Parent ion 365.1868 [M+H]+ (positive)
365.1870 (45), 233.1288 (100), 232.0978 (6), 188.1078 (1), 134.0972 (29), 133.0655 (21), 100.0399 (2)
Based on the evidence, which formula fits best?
C22H24N2O3
Parent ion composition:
C22H25N2O3+
Product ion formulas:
233.1288 C13H17N2O2+; 134.0972 C9H12N+; 133.0655 C9H9O+
Annotation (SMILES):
Cc1cccc(N2CC(C(=O)NC3c4ccccc4CC3O)CC2=O)c1C
Instrument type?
Bruker timsTOF Pro 2
CE:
20 eV
Collision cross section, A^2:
193.9
